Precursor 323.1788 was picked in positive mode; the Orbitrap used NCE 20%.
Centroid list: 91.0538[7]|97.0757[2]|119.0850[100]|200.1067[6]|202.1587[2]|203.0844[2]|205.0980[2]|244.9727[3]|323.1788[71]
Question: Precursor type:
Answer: [M+H]+
Question: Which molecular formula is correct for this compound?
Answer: C17H26N2O2S
Question: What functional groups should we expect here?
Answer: tertiary amine; sulfonamide; benzene ring; piperidine
Question: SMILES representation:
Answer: Cc1ccc(C)c(CN2CCCC(NS(=O)(=O)C3CC3)C2)c1
